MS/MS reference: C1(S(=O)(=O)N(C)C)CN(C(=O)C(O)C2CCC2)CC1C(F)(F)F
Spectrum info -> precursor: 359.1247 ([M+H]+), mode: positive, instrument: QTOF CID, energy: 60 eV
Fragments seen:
above 30% of base peak | 98.041	138.054
5-30% | 82.066	91.036	95.050	109.027	118.047	136.038	166.085	202.016
below 5% | 77.021	89.020	94.065	96.044	97.089	103.035	116.031	126.072	146.079	151.061
